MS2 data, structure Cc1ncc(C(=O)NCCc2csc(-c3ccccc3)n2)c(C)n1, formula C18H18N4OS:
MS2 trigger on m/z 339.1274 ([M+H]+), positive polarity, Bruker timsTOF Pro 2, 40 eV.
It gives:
strong (>30%): 135.0559 [C7H7N2O+] 188.0535 [C11H10NS+]
medium (5-30%): 80.0504 85.0116 107.0610 [C6H7N2+] 176.0537 [C10H10NS+]
weak (<5%): 94.0291
